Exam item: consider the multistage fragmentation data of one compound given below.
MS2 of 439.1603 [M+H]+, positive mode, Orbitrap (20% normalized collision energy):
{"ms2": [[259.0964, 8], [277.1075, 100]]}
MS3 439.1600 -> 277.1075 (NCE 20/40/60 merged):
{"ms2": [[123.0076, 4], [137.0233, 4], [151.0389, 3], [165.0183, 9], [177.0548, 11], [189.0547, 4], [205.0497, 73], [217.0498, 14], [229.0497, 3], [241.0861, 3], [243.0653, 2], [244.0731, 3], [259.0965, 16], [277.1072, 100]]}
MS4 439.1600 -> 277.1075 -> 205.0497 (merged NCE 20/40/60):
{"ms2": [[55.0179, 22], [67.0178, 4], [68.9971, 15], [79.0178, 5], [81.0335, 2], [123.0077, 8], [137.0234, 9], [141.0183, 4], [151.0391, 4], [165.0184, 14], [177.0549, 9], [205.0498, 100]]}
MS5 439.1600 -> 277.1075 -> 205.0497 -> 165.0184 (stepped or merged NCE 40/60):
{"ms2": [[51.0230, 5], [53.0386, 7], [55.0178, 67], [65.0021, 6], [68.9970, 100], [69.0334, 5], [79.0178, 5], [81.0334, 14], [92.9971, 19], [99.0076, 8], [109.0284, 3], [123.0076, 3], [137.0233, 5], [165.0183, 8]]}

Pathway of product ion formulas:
C21H27O10+ -(C6H10O5)-> C15H17O5+ -(C4H8O)-> C11H9O4+ -(C3H4)-> C8H5O4+
Question: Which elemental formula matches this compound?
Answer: C21H26O10
Question: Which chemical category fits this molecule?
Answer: Benzopyrans / 1-benzopyrans
Question: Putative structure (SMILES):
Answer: Cc1cc(=O)c2c(O)c3c(cc2o1)OC(C(C)(C)OC1OC(CO)C(O)C(O)C1O)C3
Question: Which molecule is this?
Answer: Monnieriside g
Question: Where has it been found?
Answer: Cnidium monnieri
